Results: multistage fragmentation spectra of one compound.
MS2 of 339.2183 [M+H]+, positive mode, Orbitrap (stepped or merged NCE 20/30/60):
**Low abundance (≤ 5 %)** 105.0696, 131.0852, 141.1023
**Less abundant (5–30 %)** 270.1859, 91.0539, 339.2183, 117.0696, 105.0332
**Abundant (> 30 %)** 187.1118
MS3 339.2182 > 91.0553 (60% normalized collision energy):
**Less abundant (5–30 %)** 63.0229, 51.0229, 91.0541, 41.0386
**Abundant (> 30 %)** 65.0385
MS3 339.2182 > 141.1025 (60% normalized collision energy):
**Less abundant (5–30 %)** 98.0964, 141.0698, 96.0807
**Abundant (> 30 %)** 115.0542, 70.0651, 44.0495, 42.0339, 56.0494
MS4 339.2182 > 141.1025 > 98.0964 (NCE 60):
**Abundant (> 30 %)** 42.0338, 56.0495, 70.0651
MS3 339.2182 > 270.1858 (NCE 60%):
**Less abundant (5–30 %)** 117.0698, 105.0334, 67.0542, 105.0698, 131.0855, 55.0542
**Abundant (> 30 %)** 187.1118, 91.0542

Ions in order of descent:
C20H27N4O+ -(C2H3N3)-> C18H24NO+
FORMULA: C20H26N4O
SMILES: C1CCCC(c2ccc(C(=O)N3CCCC(n4ccnn4)C3)cc2)C1
